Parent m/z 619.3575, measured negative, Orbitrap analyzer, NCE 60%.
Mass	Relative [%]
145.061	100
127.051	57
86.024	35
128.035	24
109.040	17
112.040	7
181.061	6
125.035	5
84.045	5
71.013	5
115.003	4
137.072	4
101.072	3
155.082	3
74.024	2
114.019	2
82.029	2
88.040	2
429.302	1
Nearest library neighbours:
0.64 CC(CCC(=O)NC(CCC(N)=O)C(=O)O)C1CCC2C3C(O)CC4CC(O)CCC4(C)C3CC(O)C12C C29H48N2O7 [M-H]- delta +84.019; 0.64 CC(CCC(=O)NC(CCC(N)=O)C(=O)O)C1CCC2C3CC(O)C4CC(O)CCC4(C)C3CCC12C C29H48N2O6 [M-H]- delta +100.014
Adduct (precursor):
[M-H]-
Empirical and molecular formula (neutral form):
C33H52N2O9
Exercise: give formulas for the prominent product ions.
181.061 C8H9N2O3-, 145.061 C5H9N2O3-, 128.035 C5H6NO3-, 127.051 C5H7N2O2-, 125.035 C5H5N2O2-, 112.040 C5H6NO2-, 109.040 C5H5N2O-, 86.024 C3H4NO2-
Does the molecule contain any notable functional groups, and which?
carboxylic acid, ester, amide, primary amine, steroid-type tetracycle
Please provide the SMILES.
O=C(O)C(N)CCC(=O)NC(CC(=O)O)C(=O)OC1CCC2(C)C(CCC3C2CCC2(C)C(C(C)CCC(=O)O)CCC32)C1
Identity:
GSTO-IN-2
